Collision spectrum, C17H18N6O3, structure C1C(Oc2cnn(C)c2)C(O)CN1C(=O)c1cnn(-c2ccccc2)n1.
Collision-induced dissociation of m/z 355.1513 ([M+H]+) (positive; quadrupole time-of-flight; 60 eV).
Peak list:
(172.0515 100.0%)[C9H6N3O+] (117.0459 40.0%)[C7H5N2+] (116.0505 20.8%) (89.0396 19.8%) (77.0396 5.0%)[C6H5+] (90.0350 4.7%)
CCS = 189.5
